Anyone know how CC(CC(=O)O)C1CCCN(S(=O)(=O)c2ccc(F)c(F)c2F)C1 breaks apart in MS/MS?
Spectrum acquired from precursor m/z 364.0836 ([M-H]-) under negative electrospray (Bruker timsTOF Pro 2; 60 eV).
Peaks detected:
[77.966, 5%] NO2S-|[93.015, 14%]|[111.004, 43%] C6HF2-|[113.020, 35%] C6H3F2-|[128.032, 6%]|[131.011, 100%] C6H2F3-|[147.007, 5%]|[154.009, 2%]|[176.982, 4%]|[189.977, 2%]|[216.121, 4%]
